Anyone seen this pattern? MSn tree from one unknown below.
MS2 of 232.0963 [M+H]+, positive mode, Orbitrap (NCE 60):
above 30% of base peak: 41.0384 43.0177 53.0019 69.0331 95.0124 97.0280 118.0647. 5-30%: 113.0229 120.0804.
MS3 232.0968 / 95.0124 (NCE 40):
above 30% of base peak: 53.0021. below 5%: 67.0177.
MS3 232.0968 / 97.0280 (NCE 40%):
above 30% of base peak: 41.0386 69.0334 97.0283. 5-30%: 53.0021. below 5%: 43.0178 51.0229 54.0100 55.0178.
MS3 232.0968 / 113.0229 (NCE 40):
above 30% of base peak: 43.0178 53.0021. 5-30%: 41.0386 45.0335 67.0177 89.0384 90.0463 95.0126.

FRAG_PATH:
C13H14NO3+, minus C8H11NO gives C5H3O2+
C13H14NO3+, minus C8H9NO gives C5H5O2+
C13H14NO3+, minus C8H9N gives C5H5O3+
Question: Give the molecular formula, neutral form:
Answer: C13H13NO3
Question: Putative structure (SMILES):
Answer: O=C(O)C1(C(=O)N2Cc3ccccc3C2)CC1
Question: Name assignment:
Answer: 1-(isoindoline-2-carbonyl)cyclopropanecarboxylic acid
